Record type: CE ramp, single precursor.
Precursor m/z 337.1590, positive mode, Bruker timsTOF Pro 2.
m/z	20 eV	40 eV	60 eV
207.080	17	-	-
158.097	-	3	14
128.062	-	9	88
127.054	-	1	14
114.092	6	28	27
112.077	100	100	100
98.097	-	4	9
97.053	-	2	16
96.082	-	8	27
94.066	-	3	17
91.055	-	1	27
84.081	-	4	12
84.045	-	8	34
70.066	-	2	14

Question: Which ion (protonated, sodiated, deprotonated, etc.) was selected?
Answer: [M+H]+
Question: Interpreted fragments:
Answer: 158.097 C11H12N+; 128.062 C10H8+; 127.054 C10H7+; 114.092 C6H12NO+; 112.077 C6H10NO+; 97.053 C5H7NO+; 96.082 C6H10N+; 94.066 C6H8N+
Question: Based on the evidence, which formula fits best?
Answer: C17H24N2O3S
Question: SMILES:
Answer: CC1CN(S(=O)(=O)N2CC=C(c3ccccc3)CC2)CC(C)O1
Question: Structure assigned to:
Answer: 2,6-dimethyl-4-[(4-phenyl-1,2,3,6-tetrahydropyridin-1-yl)sulfonyl]morpholine
